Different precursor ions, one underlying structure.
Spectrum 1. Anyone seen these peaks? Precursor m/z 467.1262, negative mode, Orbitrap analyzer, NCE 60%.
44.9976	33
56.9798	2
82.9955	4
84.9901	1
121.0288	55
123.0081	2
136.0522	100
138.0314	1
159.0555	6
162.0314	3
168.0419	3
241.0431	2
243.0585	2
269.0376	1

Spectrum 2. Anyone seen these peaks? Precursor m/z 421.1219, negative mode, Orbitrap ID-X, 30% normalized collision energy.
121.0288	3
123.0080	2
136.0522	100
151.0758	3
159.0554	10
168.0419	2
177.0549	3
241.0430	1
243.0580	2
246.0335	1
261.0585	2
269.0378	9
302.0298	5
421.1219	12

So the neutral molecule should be 422.1280 from 467.1262 as [M+HCOO]-; 422.1292 from 421.1219 as [M-H]-.
Formula: C23H22N2O4S
Fragments: from the [M+HCOO]- precursor, 159.0555 C9H7N2O-, 136.0522 C8H8O2-, 121.0288 C7H5O2-, 82.9955 C4H3S-
Smiles: COc1ccc(CC(=O)Nc2ccc3c(c2)N(C(=O)c2cccs2)CC3)cc1OC
